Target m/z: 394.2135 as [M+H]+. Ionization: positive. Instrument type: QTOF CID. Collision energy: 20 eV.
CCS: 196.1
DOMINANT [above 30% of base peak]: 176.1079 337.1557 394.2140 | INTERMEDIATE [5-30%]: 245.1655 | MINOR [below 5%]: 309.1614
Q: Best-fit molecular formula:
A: C23H27N3O3
Q: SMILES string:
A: CC1(C)CN(CC(=O)NCc2cccc(C(=O)NC3CC3)c2)c2ccccc2O1
